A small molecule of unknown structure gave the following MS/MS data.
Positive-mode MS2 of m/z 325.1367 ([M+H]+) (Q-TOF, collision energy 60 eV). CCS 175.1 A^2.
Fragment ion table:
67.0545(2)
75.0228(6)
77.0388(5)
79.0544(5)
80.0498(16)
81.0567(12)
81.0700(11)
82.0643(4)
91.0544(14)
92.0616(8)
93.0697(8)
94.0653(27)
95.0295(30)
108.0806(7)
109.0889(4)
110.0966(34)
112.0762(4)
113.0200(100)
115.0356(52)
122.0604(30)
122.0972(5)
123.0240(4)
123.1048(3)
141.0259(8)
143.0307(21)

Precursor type [M+H]+; M(neutral) = 325.1367 - 1.0073 = 324.1294 Da.
Considering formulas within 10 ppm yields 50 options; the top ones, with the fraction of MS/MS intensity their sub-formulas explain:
C9H18F2N8OS +0.6 ppm, 94%
C16H18F2N2O3 +2.7 ppm, 94%
C9H15F3N8O2 +7.5 ppm, 94%
Both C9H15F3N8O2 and C16H18F2N2O3 rationalize the MS/MS pattern to the same extent, and the correct formula is C16H18F2N2O3 (+2.7 ppm, RDBE 8).
What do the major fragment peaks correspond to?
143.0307 C7H5F2O+, loss of C9H14N2O2
122.0604 C7H8NO+, loss of C9H11F2NO2
115.0356 C6H5F2+, loss of C10H14N2O3
113.0200 C6H3F2+, loss of C10H16N2O3
110.0966 C7H12N+, loss of C9H7F2NO3
95.0295 C6H4F+, loss of C10H15FN2O3
94.0653 C6H8N+, loss of C10H11F2NO3
Explained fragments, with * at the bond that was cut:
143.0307 *COc1cc(F)cc(F)c1
115.0356 *c1cc(F)cc(F)c1
113.0200 *c1cc(F)cc(F)c1
110.0966 *N1CC2CCCC2(*)C1
This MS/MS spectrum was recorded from NC(=O)C12CCCC1CN(C(=O)COc1cc(F)cc(F)c1)C2, which has the formula C16H18F2N2O3.
